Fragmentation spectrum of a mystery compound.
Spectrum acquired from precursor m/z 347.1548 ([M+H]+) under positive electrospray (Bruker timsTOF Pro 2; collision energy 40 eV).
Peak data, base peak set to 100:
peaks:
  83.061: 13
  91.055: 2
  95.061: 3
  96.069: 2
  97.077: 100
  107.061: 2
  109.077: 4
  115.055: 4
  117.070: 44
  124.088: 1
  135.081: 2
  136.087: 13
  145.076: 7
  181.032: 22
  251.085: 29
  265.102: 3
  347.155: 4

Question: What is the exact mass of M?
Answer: 346.1463
Question: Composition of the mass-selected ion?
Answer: C17H23N4O2S+
Question: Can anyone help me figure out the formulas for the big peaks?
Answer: 251.085 C12H15N2O2S+, 117.070 C9H9+, 97.077 C5H9N2+
Question: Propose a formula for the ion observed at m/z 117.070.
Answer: C9H9+
Question: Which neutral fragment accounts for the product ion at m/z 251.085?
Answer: C5H8N2
Question: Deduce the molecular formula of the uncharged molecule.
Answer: C17H22N4O2S
Question: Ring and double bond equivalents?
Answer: 9
Question: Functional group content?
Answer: secondary amine, sulfonamide, benzene ring, piperazine, imidazole
Question: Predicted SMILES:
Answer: Cn1ccnc1C1CNCCN1S(=O)(=O)c1ccc2c(c1)CCC2
